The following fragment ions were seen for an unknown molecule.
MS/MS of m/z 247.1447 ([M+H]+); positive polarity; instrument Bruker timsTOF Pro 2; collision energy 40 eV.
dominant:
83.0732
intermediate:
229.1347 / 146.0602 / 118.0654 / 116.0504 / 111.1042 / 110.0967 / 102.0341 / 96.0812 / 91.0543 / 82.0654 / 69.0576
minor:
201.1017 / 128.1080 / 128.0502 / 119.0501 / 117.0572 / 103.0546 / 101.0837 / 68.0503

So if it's [M+H]+, the molecule itself is 247.1447 - 1.0073 = 246.1374 Da.
Considering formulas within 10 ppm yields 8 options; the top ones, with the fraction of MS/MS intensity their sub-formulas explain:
C11H19FN2O3 -2.2 ppm, 81%
C14H18N2O2 +2.4 ppm, 100%
C7H15FN8O +8.7 ppm, 98%
Rather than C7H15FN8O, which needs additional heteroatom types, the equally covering C14H18N2O2 is selected (+2.4 ppm, RDBE 7).
Formulas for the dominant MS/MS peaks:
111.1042 C7H13N+, loss of C7H6NO2
110.0967 C7H12N+, loss of C7H7NO2
96.0812 C6H10N+, loss of C8H9NO2
83.0732 C5H9N+, loss of C9H10NO2
82.0654 C5H8N+, loss of C9H11NO2
Portions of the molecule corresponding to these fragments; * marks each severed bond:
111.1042 *CCN1CCCC(*)C1
110.0967 *CCN1CCCC(*)C1
96.0812 *CN1CCCC(*)C1
83.0732 *C1CCCN(*)C1
Final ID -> N#Cc1cccc(OCCN2CCCC(O)C2)c1 | C14H18N2O2
